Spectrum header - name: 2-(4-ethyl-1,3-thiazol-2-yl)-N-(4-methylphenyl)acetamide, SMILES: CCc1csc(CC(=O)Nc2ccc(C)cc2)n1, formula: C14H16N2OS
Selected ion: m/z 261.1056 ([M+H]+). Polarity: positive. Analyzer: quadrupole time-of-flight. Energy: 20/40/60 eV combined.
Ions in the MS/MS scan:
TALL at m/z 126.038 261.106.
MEDIUM at m/z 154.033 243.096 85.011 99.027 86.018 108.081 70.996 93.058.
SHORT at m/z 134.061 91.055 106.066.
Collision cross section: 163.8
